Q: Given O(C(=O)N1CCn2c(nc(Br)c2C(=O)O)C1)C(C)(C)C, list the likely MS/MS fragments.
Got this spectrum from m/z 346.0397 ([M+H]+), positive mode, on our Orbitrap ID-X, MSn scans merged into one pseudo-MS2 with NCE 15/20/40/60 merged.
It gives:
strong (>30%): 56.049 [C3H6N+] 245.987 [C7H9BrN3O2+] 289.977 [C8H9BrN3O4+]
medium (5-30%): 158.955 [C4H4BrN2+] 201.997 [C6H9BrN3+] 346.040 [C12H17BrN3O4+]
weak (<5%): 44.049 [C2H6N+] 202.945 [C5H4BrN2O2+]
